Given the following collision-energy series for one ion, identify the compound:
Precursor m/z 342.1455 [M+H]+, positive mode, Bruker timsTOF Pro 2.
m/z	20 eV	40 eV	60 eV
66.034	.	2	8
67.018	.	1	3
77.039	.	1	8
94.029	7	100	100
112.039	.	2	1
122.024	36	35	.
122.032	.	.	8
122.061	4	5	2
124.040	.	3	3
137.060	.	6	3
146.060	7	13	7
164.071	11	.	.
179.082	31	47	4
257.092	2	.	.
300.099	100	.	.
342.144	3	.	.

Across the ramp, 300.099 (C15H14N3O4+) is the base peak at the low end and 94.029 (C5H4NO+) at the high end.
1. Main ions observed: 300.099 C15H14N3O4+; 179.082 C9H11N2O2+; 94.029 C5H4NO+
2. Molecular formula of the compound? C18H19N3O4
3. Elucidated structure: COc1cc(-c2noc(-c3ncccc3OC(C)C)n2)ccc1OC
